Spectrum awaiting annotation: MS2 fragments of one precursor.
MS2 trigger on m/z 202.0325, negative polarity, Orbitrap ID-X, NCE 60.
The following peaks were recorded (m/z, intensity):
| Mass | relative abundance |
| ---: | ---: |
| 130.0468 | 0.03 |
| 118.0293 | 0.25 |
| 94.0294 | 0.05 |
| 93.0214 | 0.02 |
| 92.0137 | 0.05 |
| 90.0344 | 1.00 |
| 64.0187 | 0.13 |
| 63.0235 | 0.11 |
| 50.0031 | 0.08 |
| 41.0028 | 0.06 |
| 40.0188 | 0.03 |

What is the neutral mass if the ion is [M-H]-? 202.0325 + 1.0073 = 203.0398 Da.
Of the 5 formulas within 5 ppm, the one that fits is C8H7F2NO3 (+1.9 ppm, RDBE 5).
Subformula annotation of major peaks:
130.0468 C6H6F2N-, loss of C2O3
118.0293 C7H4NO-, loss of CH2F2O2
94.0294 C5H4NO-, loss of C3H2F2O2
92.0137 C5H2NO-, loss of C3H4F2O2
90.0344 C6H4N-, loss of C2H2F2O3
64.0187 C4H2N-, loss of C4H4F2O3
The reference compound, O=C(O)c1ccn(CC(F)F)c(=O)c1, has the formula C8H7F2NO3.
